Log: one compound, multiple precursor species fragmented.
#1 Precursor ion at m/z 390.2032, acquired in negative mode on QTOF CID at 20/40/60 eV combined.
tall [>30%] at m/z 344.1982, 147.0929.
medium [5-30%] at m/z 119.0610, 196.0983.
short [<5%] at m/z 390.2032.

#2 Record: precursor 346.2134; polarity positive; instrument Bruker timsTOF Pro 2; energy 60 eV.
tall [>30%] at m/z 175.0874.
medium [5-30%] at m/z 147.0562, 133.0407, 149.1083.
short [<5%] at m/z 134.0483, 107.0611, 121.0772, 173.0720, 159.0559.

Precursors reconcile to 345.2050 from 390.2032 as [M+HCOO]-; 345.2061 from 346.2134 as [M+H]+.
- MolecularFormula: C19H27N3O3
- Assign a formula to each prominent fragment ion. from the [M+HCOO]- precursor, 344.1982 C19H26N3O3-, 196.0983 C10H14NO3-, 147.0929 C9H11N2-, 119.0610 C7H7N2-
- Top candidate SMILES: C1COCCC12CCC(CNC(=O)Nc1cnc3c(c1)CCCC3)O2
